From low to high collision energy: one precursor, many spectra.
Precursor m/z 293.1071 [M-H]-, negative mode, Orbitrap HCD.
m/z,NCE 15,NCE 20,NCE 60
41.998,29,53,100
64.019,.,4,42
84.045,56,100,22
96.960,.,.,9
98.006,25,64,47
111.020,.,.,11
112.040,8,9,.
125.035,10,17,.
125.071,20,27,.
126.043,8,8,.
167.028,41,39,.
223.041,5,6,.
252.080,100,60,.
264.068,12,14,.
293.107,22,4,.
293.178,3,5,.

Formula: C13H18N4O2S
Smiles: c1(C)noc(CC)c1NC(=O)NC(C)c1ncc(C)s1
Name: 3-(5-ethyl-3-methyl-1,2-oxazol-4-yl)-1-[1-(5-methyl-1,3-thiazol-2-yl)ethyl]urea
